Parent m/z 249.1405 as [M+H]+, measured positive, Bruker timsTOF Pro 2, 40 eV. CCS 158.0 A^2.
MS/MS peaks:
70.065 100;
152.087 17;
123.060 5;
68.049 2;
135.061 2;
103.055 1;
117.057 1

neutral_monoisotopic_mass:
248.1325
Telltale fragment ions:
70.065 = pyrrolinium (proline/pyrrolidine immonium)
Which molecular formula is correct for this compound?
C14H17FN2O
RDB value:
7
Enter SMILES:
c1ccc2c(c1F)CN(C(=O)C1CCCN1)CC2
